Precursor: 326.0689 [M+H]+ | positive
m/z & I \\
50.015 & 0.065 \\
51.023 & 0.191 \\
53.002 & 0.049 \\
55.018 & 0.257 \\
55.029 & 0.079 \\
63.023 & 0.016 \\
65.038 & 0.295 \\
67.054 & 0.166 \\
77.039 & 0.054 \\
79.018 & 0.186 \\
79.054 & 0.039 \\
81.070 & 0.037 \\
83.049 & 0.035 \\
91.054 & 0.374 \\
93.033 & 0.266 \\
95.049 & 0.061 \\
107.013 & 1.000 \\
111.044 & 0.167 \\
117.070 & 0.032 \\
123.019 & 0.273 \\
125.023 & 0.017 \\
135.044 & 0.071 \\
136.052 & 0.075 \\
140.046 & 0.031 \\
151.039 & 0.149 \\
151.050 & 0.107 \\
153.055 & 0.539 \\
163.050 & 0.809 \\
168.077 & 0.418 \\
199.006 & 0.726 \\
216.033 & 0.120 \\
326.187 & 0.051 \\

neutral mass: 325.0620
formula: C14H15NO6S
fragments: 199.006 C8H7O4S+, 107.013 C6H3O2+, 93.033 C6H5O+, 91.054 C7H7+, 65.038 C5H5+
smiles: O=C(O)C1C=CC(NS(=O)(=O)c2ccc3c(c2)OCCO3)C1
instrument: Orbitrap ID-X, MSn scans merged into one pseudo-MS2
collision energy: merged NCE 20/30/40/60
